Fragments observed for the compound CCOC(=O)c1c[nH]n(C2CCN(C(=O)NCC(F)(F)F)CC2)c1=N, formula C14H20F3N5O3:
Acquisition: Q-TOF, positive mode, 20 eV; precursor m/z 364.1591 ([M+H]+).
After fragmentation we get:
84.082 (4%) 156.077 (3%) 168.077 (5%) 209.090 (17%) 219.088 (83%) 265.131 (100%) 318.118 (33%) 364.160 (71%)
